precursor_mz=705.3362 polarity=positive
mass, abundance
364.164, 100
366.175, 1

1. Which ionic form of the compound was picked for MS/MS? [2M+Na]+
2. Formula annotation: C19H23N3O3
3. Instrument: Bruker timsTOF Pro 2
4. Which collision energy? 20 eV
5. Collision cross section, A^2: 270.8
